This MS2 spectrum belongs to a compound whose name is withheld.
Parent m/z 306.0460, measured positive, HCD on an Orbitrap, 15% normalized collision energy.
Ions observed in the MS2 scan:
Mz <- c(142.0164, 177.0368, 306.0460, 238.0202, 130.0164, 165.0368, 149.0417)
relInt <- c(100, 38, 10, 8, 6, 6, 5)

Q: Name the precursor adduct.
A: [M+H]+
Q: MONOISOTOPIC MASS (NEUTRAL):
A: 305.0390
Q: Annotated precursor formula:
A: C14H13ClN3OS+
Q: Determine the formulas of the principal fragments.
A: 238.0202 C10H9ClN3S+, 177.0368 C10H9OS+, 142.0164 C5H5ClN3+
Q: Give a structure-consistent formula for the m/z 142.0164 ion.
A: C5H5ClN3+
Q: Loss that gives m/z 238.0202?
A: C4H4O
Q: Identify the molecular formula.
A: C14H12ClN3OS
Q: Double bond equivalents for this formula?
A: 10
Q: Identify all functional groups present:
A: furan; thiophene; pyrimidine; aryl chloride
Q: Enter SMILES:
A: c1(NCC(c2ccsc2)c2ccco2)ncc(Cl)cn1
